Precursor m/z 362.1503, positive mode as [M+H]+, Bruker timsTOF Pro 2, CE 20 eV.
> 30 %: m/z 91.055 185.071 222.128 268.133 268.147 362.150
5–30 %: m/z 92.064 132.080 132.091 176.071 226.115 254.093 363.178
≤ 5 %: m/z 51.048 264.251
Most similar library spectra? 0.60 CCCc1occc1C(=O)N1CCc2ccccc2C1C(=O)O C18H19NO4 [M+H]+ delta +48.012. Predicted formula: C21H19N3O3. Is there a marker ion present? 91.055 = benzyl/tropylium. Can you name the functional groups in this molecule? carboxylic acid, amide, benzene ring, pyrazole. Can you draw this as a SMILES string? O=C(O)C1Cc2ccccc2CN1C(=O)c1cnn(Cc2ccccc2)c1.
